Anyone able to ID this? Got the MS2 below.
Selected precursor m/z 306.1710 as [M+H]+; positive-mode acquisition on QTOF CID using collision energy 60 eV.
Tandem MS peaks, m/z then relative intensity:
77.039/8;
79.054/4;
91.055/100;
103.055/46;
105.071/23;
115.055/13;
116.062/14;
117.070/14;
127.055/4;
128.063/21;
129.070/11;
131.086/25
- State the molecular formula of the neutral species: C17H23NO4
- Which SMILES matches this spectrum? CCOC(=O)CCNC(=O)C1(c2ccccc2)CCOCC1
